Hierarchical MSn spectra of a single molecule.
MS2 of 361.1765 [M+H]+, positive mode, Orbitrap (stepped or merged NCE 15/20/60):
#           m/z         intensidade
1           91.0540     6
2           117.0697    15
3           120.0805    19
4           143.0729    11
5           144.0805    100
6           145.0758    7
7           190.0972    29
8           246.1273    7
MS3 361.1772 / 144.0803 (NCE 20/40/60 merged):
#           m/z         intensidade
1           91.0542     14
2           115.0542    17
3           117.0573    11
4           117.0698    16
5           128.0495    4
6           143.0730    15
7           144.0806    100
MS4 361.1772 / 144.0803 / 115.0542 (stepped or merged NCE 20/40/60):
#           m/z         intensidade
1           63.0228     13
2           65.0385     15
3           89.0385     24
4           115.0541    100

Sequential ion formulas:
C20H21N6O+, minus C10H11N5O gives C10H10N+, minus CH3N gives C9H7+
formula: C20H20N6O
smiles: O=C(NCCc1c[nH]c2ccccc12)C(Cn1cnnn1)c1ccccc1
